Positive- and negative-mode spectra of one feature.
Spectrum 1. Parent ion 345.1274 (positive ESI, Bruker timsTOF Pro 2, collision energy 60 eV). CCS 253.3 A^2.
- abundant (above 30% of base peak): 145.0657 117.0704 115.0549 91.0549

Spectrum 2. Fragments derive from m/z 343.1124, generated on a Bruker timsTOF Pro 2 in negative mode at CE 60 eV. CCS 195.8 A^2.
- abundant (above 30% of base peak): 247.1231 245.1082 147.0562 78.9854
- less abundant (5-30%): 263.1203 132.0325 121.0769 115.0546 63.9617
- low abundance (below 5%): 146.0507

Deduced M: 344.1201 from 345.1274 as [M+H]+; 344.1197 from 343.1124 as [M-H]-.
Q: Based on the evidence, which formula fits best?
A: C18H20N2O3S
Q: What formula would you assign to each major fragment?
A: from the [M+H]+ precursor, 145.0657 C10H9O+, 117.0704 C9H9+, 115.0549 C9H7+, 91.0549 C7H7+
Q: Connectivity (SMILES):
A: Cc1ccc(NS(C)(=O)=O)c(NC(=O)c2cccc3c2CCC3)c1
